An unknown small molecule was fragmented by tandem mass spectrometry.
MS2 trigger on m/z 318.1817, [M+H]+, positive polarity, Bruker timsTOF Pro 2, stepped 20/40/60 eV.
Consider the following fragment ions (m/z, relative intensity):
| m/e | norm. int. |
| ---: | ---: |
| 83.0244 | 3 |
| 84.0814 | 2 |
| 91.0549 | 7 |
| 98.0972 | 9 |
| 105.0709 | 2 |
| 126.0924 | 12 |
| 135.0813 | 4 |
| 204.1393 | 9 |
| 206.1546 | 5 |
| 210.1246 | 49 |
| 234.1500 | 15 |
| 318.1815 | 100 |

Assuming [M+H]+, subtracting the adduct gives 318.1817 - 1.0073 = 317.1744 Da for the neutral.
Taking C17H23N3O3 from the 23 candidates at 10 ppm (+1.5 ppm error, RDBE 8).
Annotated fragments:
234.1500 C14H20NO2+, loss of C3H4N2O
210.1246 C10H16N3O2+, loss of C7H8O
206.1546 C13H20NO+, loss of C4H4N2O2
204.1393 C13H18NO+, loss of C4H6N2O2
126.0924 C7H12NO+, loss of C10H12N2O2
98.0972 C6H12N+, loss of C11H12N2O3
91.0549 C7H7+, loss of C10H17N3O3
Fragment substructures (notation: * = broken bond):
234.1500 *C1CN(CCOc2cccc(C)c2)CC(C)O1
210.1246 *CCN1CC(C)OC(c2nc(C)no2)C1
206.1546 *CN(CCOc1cccc(C)c1)CC(*)C
204.1393 *CN(CCOc1cccc(C)c1)CC(*)C
Verdict: Cc1cccc(OCCN2CC(C)OC(c3nc(C)no3)C2)c1 (formula C17H23N3O3).
